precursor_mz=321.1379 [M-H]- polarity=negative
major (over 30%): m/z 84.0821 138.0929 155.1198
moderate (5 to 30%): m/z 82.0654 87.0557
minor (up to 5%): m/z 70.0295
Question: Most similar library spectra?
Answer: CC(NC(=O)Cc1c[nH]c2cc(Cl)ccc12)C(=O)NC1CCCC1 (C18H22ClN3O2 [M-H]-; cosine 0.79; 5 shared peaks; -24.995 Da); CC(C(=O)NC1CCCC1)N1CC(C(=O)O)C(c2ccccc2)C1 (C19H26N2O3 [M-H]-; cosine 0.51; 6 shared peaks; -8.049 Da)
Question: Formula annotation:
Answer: C17H23ClN2O2
Question: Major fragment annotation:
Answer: 155.1198 C8H15N2O-; 138.0929 C8H12NO-; 87.0557 C3H7N2O-; 84.0821 C5H10N-; 82.0654 C5H8N-; 70.0295 C3H4NO-
Question: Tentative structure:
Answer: Clc1ccccc1CCC(=O)NC(C)C(=O)NC1CCCC1
Question: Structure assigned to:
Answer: 2-[3-(2-chlorophenyl)propanamido]-N-cyclopentylpropanamide
Question: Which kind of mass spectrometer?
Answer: Bruker timsTOF Pro 2
Question: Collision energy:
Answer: 60 eV
Question: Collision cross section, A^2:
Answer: 178.1
